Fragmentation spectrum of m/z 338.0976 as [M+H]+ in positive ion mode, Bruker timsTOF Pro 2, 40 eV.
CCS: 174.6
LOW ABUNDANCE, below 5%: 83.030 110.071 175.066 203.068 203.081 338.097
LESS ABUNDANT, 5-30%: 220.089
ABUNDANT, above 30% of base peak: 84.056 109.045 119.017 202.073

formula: C15H16FN3O3S
groups: amide, benzene ring, pyrazole, aryl fluoride
name: N-[1-(1,1-dioxo-1lambda6-thiolan-3-yl)-1H-pyrazol-5-yl]-2-(3-fluorophenyl)acetamide
smiles: O=C(Cc1cccc(F)c1)Nc1ccnn1C1CCS(=O)(=O)C1
